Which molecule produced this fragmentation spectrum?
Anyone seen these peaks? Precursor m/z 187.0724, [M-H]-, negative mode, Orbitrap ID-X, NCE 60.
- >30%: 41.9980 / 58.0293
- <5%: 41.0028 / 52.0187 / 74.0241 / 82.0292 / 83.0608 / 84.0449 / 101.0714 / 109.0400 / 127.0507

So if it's [M-H]-, the molecule itself is 187.0724 + 1.0073 = 188.0797 Da.
Restricting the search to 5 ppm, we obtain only C7H12N2O4 (deviation -0.2 ppm, RDBE 3).
So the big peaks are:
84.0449 C4H6NO-, loss of C3H5NO3
58.0293 C2H4NO-, loss of pyroglutamic acid (C5H7NO3)
41.9980 CNO-, loss of C6H11NO3; cyanate
41.0028 C2HO-, loss of C5H10N2O3
Pathway, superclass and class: Amino acids and Peptides; Small peptides
Reported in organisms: Caenorhabditis elegans
The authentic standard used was N-Acetyl-L-glutamine, C7H12N2O4, SMILES CC(=O)NC(CCC(N)=O)C(=O)O.
